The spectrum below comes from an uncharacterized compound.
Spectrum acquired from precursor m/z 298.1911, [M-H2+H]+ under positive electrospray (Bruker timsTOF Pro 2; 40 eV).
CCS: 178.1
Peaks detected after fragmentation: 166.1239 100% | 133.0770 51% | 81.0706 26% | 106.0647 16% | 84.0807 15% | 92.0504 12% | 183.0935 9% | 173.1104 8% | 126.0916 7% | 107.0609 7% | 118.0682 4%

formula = C18H25N3O
smiles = C=CCCC(O)CN1CCCC1c1nc2ccccc2n1C
